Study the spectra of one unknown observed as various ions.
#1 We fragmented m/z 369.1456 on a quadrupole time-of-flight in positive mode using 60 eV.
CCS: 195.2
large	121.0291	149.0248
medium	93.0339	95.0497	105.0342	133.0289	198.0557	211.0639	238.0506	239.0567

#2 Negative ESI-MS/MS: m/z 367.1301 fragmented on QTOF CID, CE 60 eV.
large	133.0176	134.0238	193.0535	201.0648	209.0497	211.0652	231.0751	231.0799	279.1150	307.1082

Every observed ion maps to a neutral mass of 368.1383 from 369.1456 as [M+H]+; 368.1374 from 367.1301 as [M-H]-.
Best-fit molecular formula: C20H20N2O5
Top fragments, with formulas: from the [M-H]- precursor, 307.1082 C18H15N2O3-; 231.0751 C12H11N2O3-; 211.0652 C13H9NO2-; 209.0497 C13H7NO2-; 193.0535 C13H7NO-
SMILES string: O=C(c1ccc(OC)c(NC(=O)c2cccc(C(=O)O)c2)c1)N1CCCC1
Identified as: 3-{[2-methoxy-5-(pyrrolidine-1-carbonyl)phenyl]carbamoyl}benzoic acid
